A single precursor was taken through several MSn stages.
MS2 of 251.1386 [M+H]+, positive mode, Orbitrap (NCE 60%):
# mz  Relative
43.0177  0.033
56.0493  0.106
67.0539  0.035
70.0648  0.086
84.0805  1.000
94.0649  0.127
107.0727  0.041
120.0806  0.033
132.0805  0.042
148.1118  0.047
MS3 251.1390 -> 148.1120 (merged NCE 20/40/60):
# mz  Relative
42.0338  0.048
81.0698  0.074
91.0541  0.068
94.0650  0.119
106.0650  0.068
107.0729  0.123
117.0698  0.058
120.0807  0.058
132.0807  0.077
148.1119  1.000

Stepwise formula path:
C13H19N2O3+ -(C3H5NO3)-> C10H14N+
Which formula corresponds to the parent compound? C13H18N2O3. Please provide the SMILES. C1CCN(C(C)=O)C(c2ccc(C(=O)O)n2C)C1.
